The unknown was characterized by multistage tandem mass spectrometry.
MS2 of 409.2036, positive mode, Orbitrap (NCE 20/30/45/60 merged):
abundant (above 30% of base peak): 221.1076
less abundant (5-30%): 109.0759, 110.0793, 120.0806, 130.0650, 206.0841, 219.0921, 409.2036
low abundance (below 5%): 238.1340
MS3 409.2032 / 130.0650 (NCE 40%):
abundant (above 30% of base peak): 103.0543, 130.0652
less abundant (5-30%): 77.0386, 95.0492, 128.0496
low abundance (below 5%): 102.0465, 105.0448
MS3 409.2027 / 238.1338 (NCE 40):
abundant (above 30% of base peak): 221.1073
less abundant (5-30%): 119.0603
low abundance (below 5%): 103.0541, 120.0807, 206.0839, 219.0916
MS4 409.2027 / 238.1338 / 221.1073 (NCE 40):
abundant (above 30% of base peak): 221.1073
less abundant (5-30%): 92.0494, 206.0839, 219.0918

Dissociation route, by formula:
C26H25N4O+, minus C17H17N3O gives C9H8N+
C26H25N4O+, minus C11H9NO gives C15H16N3+, minus H3N gives C15H13N2+
{"adduct": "[M+H]+", "formula": "C26H24N4O", "smiles": "O=C(CCn1ccc2ccccc21)NC(Cc1ccccc1)c1nc2ccccc2[nH]1"}
